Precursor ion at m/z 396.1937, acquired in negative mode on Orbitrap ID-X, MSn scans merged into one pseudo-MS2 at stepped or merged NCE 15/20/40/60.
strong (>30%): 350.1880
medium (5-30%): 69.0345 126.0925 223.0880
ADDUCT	[M+HCOO]-
FORMULA	C21H25N3O2
SMILES	Cc1ccc(Cc2ccccn2)cc1NC(=O)N1CCOC2(CCC2)C1
